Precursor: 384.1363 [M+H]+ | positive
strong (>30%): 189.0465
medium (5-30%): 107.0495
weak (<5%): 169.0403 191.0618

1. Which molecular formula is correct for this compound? C20H18FN3O4
2. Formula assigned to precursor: C20H19FN3O4+
3. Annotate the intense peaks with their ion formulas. 189.0465 C10H6FN2O+, 107.0495 C7H7O+
4. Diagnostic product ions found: 107.0495 = hydroxybenzyl
5. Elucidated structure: O=C(Nc1cnc2c(F)cccc2c1)C(=O)NC(CO)Cc1ccc(O)cc1
6. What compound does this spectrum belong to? N'-(8-fluoroquinolin-3-yl)-N-[(2R)-1-hydroxy-3-(4-hydroxyphenyl)propan-2-yl]ethanediamide
7. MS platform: Bruker timsTOF Pro 2
8. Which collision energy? 40 eV
9. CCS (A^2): 193.8
